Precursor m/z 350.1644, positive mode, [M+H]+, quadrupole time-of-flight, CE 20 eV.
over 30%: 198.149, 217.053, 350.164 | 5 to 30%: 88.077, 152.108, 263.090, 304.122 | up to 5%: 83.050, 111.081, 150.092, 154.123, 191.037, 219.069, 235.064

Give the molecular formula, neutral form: C18H24ClN3O2. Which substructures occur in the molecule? tertiary amine, aniline nitrogen, nitrile, benzene ring, morpholine, aryl chloride. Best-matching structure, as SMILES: CCOC1CC(CNc2cc(Cl)ccc2C#N)(N2CCOCC2)C1.
